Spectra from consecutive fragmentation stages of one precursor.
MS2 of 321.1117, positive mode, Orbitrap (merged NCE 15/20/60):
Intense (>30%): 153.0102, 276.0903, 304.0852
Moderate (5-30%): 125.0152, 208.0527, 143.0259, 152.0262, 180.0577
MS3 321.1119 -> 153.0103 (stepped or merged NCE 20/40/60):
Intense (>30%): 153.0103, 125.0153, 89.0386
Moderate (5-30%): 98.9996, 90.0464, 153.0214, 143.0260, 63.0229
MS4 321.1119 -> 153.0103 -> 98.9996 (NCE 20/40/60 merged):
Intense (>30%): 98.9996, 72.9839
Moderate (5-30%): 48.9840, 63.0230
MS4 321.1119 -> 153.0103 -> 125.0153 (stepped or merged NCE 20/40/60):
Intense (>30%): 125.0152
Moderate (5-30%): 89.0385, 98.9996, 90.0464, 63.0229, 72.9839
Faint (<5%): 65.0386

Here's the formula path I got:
C15H18ClN4O2+ -(C7H12N4O)-> C8H6ClO+ -(C3H2O)-> C5H4Cl+
C15H18ClN4O2+ -(C7H12N4O)-> C8H6ClO+ -(CO)-> C7H6Cl+
{"adduct": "[M+H]+", "formula": "C15H17ClN4O2", "smiles": "Cc1cc(C(=O)NC(C)(Cn2cccn2)C(N)=O)ccc1Cl"}
